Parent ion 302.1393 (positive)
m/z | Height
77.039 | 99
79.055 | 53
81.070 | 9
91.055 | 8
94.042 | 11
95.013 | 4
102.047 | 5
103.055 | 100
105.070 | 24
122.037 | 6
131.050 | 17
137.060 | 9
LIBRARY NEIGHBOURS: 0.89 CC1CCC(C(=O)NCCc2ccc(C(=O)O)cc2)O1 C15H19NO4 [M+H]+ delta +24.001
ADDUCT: [M+H]+
FORMULA: C17H19NO4
FRAGMENTS: 131.050 C9H7O+; 105.070 C8H9+; 103.055 C8H7+; 79.055 C6H7+; 77.039 C6H5+
DIAGNOSTIC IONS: 91.055 = benzyl/tropylium; 77.039 = phenyl
GROUPS: carboxylic acid, amide, benzene ring, furan
SMILES: CC(C)c1occc1C(=O)NCCc1ccc(C(=O)O)cc1
NAME: 4-(2-{[2-(propan-2-yl)furan-3-yl]formamido}ethyl)benzoic acid
INSTRUMENT: Bruker timsTOF Pro 2
COLLISION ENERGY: 60 eV
CCS: 170.9
